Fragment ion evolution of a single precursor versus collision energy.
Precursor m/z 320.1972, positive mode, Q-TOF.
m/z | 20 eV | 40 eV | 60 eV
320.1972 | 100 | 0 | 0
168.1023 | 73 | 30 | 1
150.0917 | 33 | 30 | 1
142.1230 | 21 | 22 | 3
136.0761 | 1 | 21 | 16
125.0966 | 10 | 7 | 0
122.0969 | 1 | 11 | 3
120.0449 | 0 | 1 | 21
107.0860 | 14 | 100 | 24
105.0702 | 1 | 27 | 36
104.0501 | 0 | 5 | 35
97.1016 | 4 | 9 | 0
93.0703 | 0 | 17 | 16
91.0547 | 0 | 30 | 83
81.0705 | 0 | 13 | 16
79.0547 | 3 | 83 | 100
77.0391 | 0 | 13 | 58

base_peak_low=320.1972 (C17H26N3O3+); base_peak_high=79.0547 (C6H7+)
What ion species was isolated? [M+H]+
Main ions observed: 168.1023 C9H14NO2+; 150.0917 C9H12NO+; 142.1230 C8H16NO+; 136.0761 C8H10NO+; 125.0966 C8H13O+; 122.0969 C8H12N+; 120.0449 C7H6NO+; 107.0860 C8H11+
Which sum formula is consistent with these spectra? C17H25N3O3
Assigned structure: COc1ncccc1CCNC(=O)N1CC2CCC1C(CO)C2
